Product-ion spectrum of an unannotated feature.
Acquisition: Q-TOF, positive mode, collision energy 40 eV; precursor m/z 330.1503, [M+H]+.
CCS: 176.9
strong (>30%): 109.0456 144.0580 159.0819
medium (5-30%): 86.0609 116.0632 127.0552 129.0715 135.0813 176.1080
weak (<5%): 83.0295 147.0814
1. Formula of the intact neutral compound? C19H20FNO3
2. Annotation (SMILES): COc1cccc(C2CC(O)CN2C(=O)Cc2cccc(F)c2)c1
